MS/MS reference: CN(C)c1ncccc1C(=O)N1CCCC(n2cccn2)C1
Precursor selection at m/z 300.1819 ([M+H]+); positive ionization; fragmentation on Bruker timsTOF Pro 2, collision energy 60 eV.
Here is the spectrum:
+++ 30-100%: m/z 78.0345 [C5H4N+]	80.0503 [C5H6N+]	94.0656 [C6H8N+]	121.0766 [C7H9N2+]	149.0715 [C8H9N2O+]
++ 5-30%: m/z 92.0500 [C6H6N+]	93.0453 [C5H5N2+]	93.0575 [C6H7N+]	95.0607 [C5H7N2+]	104.0501 [C7H6N+]	105.0463 [C6H5N2+]	106.0530 [C6H6N2+]	119.0607 [C7H7N2+]	120.0449 [C7H6NO+]	121.0408 [C6H5N2O+]	122.0605	131.0608 [C8H7N2+]
+ 0-5%: m/z 77.0391	106.0293 [C6H4NO+]	108.0451 [C6H6NO+]
CCS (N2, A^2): 161.9
